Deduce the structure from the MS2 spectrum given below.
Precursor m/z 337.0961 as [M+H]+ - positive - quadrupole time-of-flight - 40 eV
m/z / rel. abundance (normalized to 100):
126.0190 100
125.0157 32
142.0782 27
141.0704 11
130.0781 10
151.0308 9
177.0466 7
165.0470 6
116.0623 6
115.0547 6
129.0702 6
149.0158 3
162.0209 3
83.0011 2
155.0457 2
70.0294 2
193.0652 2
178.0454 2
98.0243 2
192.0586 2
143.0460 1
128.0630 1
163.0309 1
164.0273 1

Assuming [M+H]+, what neutral mass results? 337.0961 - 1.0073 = 336.0888 Da.
Accurate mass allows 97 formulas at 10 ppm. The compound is C16H17ClN2O4 (+3.4 ppm, 9 rings plus double bonds).
Reading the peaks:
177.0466 C11H10Cl+, loss of C5H8N2O4
165.0470 C10H10Cl+, loss of C6H8N2O4
151.0308 C9H8Cl+, loss of C7H10N2O4
142.0782 C11H10+, loss of C5H8ClN2O4
141.0704 C11H9+, loss of C5H9ClN2O4
130.0781 C10H10+, loss of C6H8ClN2O4
126.0190 C5H4NO3+, loss of C11H14ClNO
125.0157 C7H6Cl+, loss of C9H12N2O4; chlorobenzyl
116.0623 C9H8+, loss of C7H10ClN2O4
Candidate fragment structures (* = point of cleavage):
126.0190 *C(=O)c1cc(OC)no1
125.0157 *C(*)c1ccc(Cl)cc1
Match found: C16H17ClN2O4 / COc1cc(C(=O)N2CC(CO)C(c3ccc(Cl)cc3)C2)on1
